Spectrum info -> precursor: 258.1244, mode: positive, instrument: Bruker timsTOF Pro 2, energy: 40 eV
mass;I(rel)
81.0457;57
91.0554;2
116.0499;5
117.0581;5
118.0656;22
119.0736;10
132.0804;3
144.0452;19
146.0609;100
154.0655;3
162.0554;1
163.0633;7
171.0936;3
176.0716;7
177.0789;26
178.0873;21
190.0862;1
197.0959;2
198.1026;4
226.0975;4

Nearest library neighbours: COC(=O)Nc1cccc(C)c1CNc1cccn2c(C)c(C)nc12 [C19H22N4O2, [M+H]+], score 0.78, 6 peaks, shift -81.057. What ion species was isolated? [M+H]+. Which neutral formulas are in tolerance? C8H21Cl2N5 (-1.1 ppm), C6H17ClFN7O (+1.6 ppm), C14H15N3O2 (+2.7 ppm); 16 CHNOPSFCl formulas within 10 ppm. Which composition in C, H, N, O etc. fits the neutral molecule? C14H15N3O2. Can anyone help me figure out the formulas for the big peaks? 177.0789 C10H11NO2+; 146.0609 C9H8NO+; 81.0457 C4H5N2+. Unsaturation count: 9. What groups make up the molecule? ester, methoxy, aniline nitrogen, benzene ring, pyrazole. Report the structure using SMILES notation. COC(=O)c1ccc2c(c1)CCN2Cc1cc[nH]n1.
